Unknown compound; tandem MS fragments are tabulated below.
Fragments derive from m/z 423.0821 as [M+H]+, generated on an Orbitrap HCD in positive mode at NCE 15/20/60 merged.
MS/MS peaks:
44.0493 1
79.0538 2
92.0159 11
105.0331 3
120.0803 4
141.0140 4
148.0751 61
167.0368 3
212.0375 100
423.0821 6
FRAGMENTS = 212.0375 C9H10NO3S+; 92.0159 C2H6NOS+
FORMULA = C19H16F2N2O5S
RDBE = 12
SMILES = CN(C)S(=O)(=O)c1ccc(C(=O)OCc2cc(-c3ccc(F)cc3F)on2)cc1
